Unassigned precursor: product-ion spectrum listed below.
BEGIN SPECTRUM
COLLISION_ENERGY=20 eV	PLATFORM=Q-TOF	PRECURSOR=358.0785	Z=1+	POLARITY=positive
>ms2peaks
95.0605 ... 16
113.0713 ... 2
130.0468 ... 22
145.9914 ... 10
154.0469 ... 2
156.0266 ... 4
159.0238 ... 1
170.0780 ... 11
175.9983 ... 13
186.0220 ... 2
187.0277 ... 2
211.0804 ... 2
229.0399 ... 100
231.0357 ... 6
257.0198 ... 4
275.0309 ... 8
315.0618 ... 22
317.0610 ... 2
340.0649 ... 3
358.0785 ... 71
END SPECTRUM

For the [M+H]+ case the neutral comes to 358.0785 - 1.0073 = 357.0712 Da.
Q: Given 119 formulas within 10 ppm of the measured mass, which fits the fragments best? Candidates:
C13H13F2N5O3S +1.4 ppm, 100%
C10H14F3N5O4S -1.8 ppm, 99%
C11H15F4N5S2 +2.0 ppm, 98%
C13H13F2N5O3S was retained as the molecular formula: +1.4 ppm, RDBE 9, best fragment agreement.
Fragments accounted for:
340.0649 C13H12F2N5O2S+, loss of water (H2O)
156.0266 C7H4F2NO+, loss of C6H10N4O2S
130.0468 C6H6F2N+, loss of C7H8N4O3S
Fragment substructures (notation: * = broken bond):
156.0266 *C(=O)Nc1ccc(F)cc1F
130.0468 *Nc1ccc(F)cc1F
What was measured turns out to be O=C(CS(=O)(=O)Cc1nnnn1C1CC1)Nc1ccc(F)cc1F, i.e. C13H13F2N5O3S.
